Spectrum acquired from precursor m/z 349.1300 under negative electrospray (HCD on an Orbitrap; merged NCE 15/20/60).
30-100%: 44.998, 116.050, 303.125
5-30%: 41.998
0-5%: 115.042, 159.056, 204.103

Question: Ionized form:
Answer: [M+HCOO]-
Question: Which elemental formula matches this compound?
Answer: C18H16N4O
Question: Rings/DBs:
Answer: 13
Question: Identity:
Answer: N-[(1-METHYL-1H-1,3-BENZODIAZOL-5-YL)METHYL]-1H-INDOLE-6-CARBOXAMIDE
Question: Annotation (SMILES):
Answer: Cn1cnc2cc(CNC(=O)c3ccc4cc[nH]c4c3)ccc21
